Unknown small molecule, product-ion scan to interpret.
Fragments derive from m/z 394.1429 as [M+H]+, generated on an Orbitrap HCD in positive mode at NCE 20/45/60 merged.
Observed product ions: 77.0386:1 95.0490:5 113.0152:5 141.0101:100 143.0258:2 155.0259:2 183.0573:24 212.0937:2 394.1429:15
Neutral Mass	393.1356
Precursor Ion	C21H21ClN5O+
Formula	C21H20ClN5O
Groups	benzene ring; pyrimidine; aryl chloride
Smiles	CC(C)Oc1cc(Cl)ccc1CNc1cc(-c2ccccc2)nc2ncnn12
